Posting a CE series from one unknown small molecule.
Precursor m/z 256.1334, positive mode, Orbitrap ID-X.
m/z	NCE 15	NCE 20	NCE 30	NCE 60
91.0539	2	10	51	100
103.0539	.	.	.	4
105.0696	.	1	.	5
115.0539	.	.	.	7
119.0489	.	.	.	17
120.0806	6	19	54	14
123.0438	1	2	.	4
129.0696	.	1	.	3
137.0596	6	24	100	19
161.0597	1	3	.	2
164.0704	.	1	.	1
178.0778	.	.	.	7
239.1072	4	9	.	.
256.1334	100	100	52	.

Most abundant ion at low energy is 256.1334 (C16H18NO2+); at high energy it is 91.0539 (C7H7+).
ADDUCT: [M+H]+
FRAGMENTS: 137.0596 C8H9O2+, 120.0806 C8H10N+, 119.0489 C8H7O+, 91.0539 C7H7+
FORMULA: C16H17NO2
SMILES: C1Cc2cc(O)c(O)cc2C(c2ccccc2)CN1
